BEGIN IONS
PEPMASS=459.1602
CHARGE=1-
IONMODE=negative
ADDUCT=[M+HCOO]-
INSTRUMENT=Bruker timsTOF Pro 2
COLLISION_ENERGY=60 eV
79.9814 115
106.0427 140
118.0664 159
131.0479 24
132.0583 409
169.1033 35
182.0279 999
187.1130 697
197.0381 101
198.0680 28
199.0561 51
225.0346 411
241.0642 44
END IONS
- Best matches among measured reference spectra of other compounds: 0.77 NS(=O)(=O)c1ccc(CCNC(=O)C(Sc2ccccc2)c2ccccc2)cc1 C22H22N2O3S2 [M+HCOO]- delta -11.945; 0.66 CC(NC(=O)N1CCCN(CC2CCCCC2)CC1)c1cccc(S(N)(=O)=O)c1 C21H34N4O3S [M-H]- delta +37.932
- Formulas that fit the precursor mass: C22H32ClFS2 (+0.5 ppm), C22H26N2O4S (+1.6 ppm), C15H20F6N6O (+4.1 ppm), C18H32ClFO5S (-5.6 ppm); 155 CHNOPSFCl formulas within 10 ppm
- What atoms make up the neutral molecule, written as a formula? C22H26N2O4S
- Annotate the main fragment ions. 241.0642 C10H13N2O3S-; 197.0381 C8H9N2O2S-; 187.1130 C13H15O-; 182.0279 C8H8NO2S-; 132.0583 C9H8O-; 118.0664 C8H8N-; 106.0427 C7H6O-; 79.9814 H2NO2S-
- What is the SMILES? CC(NC(=O)C1CC12CC(C)(C)Oc1ccccc12)c1cccc(S(N)(=O)=O)c1
